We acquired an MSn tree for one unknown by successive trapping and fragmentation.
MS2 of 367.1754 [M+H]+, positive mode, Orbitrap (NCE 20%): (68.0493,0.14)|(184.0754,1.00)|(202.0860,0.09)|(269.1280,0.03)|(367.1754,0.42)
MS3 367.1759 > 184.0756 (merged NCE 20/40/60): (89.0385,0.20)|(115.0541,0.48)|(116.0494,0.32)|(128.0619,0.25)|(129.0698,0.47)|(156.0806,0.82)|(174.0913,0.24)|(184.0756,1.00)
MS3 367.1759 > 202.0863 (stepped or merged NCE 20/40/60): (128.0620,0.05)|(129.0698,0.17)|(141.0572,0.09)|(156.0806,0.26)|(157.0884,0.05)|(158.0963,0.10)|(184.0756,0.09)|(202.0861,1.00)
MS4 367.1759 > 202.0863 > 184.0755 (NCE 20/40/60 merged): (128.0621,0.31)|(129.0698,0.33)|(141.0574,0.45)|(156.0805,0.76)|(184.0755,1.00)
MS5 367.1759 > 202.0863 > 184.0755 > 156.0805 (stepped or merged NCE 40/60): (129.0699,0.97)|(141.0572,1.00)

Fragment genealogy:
C20H23N4O3+ -(C8H13N3O2)-> C12H10NO+
1. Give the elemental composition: C20H22N4O3
2. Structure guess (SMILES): n1c(C)c(C(=O)N2CC(O)CC2c2nnc(CC)o2)cc2ccc(C)cc12
